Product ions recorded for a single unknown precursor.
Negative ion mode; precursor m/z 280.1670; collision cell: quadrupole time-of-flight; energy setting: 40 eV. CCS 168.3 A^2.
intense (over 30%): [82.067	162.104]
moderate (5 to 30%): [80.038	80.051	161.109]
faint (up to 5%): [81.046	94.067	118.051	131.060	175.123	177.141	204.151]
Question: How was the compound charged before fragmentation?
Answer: [M-H]-
Question: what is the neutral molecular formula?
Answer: C14H23N3O3
Question: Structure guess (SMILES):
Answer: COCC1(C(=O)O)CCCN1Cc1cnn(C(C)C)c1
